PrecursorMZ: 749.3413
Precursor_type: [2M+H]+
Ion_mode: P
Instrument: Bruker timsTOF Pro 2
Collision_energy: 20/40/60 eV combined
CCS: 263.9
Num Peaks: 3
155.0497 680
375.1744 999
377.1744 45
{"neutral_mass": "374.1664", "formula": "C20H26N2O3S", "smiles": "c1ccc(C(=O)N2CCCC(CNS(=O)(=O)C(C)C)C2)c2ccccc12"}
